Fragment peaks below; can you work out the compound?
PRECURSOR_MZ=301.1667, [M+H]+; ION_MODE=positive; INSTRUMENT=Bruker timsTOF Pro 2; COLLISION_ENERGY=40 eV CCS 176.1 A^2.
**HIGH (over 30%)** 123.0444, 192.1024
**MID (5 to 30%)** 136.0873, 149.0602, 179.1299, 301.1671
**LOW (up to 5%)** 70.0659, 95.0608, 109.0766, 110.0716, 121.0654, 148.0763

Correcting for [M+H]+, the parent compound comes out at 301.1667 - 1.0073 = 300.1594 Da.
Accurate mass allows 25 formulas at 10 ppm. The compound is C16H20N4O2 (+2.7 ppm, 9 rings plus double bonds).
Product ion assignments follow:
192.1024 C11H14NO2+, loss of C5H7N3
179.1299 C9H15N4+, loss of C7H6O2
149.0602 C9H9O2+, loss of C7H12N4
136.0873 C7H10N3+, loss of C9H11NO2
123.0444 C7H7O2+, loss of C9H14N4
Substructures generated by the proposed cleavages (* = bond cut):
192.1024 *CCN(CC*)C(=O)c1c(C)coc1C
179.1299 *N1CCN(c2ccnc(C)n2)CC1
123.0444 *C(=O)c1c(C)coc1C
Answer: C16H20N4O2, Cc1nccc(N2CCN(C(=O)c3c(C)coc3C)CC2)n1
